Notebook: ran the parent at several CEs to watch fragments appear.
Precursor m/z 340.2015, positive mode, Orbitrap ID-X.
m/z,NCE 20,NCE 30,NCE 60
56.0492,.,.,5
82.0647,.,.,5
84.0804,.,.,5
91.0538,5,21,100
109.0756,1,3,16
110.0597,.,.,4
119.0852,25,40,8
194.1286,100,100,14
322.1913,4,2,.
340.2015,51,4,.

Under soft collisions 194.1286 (C10H16N3O+) leads; under hard collisions 91.0538 (C7H7+) leads.
Question: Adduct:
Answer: [M+H]+
Question: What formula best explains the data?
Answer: C20H25N3O2
Question: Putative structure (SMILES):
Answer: CCC(C(=O)N1CCC(c2nnc(C3CC3)o2)CC1)c1ccccc1
